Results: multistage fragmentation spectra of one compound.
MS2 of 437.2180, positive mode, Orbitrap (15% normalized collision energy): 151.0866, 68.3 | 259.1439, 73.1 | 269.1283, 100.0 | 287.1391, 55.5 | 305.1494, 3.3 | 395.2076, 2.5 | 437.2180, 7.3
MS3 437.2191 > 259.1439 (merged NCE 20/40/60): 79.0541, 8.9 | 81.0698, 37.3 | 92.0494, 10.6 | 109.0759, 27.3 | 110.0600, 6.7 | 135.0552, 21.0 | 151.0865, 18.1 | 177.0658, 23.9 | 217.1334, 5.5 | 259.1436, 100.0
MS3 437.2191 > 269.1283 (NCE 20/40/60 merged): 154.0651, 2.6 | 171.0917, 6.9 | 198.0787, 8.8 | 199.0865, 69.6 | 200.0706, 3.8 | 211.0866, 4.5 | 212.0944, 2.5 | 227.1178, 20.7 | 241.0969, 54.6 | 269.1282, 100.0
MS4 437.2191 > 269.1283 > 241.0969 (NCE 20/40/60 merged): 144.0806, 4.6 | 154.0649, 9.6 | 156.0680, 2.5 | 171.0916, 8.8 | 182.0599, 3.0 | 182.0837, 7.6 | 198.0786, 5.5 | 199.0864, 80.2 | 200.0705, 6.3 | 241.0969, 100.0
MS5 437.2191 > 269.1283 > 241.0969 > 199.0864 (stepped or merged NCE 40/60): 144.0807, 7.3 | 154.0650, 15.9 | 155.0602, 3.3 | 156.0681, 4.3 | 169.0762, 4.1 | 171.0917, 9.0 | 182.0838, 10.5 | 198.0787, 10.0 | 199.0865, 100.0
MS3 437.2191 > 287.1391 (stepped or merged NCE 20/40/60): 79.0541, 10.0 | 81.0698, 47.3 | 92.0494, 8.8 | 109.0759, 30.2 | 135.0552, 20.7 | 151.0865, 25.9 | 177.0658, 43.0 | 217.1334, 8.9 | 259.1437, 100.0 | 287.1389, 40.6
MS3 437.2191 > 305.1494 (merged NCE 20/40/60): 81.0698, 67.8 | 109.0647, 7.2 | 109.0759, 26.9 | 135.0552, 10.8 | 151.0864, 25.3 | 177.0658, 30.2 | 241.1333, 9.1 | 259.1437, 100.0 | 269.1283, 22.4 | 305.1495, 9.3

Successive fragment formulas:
C24H29N4O4+ -(C9H10N2O2)-> C15H19N2O2+
C24H29N4O4+ -(C8H12N2O2)-> C16H17N2O2+ -(C2H4)-> C14H13N2O2+ -(C2H2O)-> C12H11N2O+
C24H29N4O4+ -(C8H10N2O)-> C16H19N2O3+
adduct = [M+H]+
formula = C24H28N4O4
smiles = CC(=O)Nc1cccc(NC(=O)C2CCC(C(=O)Nc3cccc(NC(C)=O)c3)CC2)c1
